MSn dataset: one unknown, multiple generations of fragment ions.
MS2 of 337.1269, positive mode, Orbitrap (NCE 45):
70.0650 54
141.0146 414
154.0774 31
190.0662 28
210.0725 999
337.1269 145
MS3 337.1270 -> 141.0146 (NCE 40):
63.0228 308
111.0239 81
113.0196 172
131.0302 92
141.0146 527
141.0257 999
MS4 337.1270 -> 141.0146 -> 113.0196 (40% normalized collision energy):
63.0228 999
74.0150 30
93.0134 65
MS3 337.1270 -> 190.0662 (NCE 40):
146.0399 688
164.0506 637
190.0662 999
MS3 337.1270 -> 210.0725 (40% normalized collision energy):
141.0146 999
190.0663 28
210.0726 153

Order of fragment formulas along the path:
C16H16F3N4O+ -(C9H13FN4)-> C7H3F2O+ -(CO)-> C6H3F2+
C16H16F3N4O+ -(C5H7F2N3)-> C11H9FNO+
C16H16F3N4O+ -(C5H6FN3)-> C11H10F2NO+
Q: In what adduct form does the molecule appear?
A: [M+H]+
Q: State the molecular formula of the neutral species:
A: C16H15F3N4O
Q: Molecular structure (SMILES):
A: Cc1ncnc(N2CCN(C(=O)c3c(F)cccc3F)CC2)c1F
Q: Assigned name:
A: 4-[4-(2,6-difluorobenzoyl)piperazin-1-yl]-5-fluoro-6-methylpyrimidine
